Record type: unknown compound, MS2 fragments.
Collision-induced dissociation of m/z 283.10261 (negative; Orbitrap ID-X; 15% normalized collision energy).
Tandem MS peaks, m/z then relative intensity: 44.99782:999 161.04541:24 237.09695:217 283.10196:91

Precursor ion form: [M+HCOO]-. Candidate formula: C9H18O7. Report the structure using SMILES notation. CC(O)COC1OC(CO)C(O)C(O)C1O. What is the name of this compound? 2-Hydroxypropyl beta-D-glucopyranoside.
